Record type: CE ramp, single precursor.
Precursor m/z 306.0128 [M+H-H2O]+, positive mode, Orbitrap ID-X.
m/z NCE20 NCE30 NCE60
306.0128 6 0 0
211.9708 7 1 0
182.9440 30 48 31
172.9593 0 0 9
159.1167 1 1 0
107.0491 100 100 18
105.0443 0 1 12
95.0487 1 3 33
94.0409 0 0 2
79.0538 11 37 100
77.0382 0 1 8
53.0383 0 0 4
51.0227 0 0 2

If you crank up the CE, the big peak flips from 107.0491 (C7H7O+) to 79.0538 (C6H7+).
FRAGMENTS	182.9440 C7H4BrO+, 107.0491 C7H7O+, 95.0487 C6H7O+, 79.0538 C6H7+
FORMULA	C14H14BrNO3
SMILES	O=C(NCCC(O)c1ccoc1)c1cccc(Br)c1
